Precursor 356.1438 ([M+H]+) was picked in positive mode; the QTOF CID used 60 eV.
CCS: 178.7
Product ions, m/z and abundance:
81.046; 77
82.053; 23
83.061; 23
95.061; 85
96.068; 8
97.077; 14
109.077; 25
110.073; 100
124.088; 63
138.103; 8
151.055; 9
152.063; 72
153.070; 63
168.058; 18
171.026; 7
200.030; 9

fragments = 168.058 C7H10N3S+, 153.070 C12H9+, 152.063 C12H8+, 124.088 C6H10N3+, 109.077 C6H9N2+, 95.061 C5H7N2+, 83.061 C4H7N2+, 81.046 C4H5N2+
formula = C19H21N3O2S
rdbe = 11
groups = sulfonamide, benzene ring, pyrazole
smiles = CCn1nccc1CN(C)S(=O)(=O)c1ccccc1-c1ccccc1
